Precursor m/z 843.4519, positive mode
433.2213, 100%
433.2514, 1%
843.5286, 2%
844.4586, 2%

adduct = [2M+Na]+
formula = C23H30N4O3
fragments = 433.2213 C23H30N4NaO3+
instrument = Bruker timsTOF Pro 2
collision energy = 20 eV
ccs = 286.8
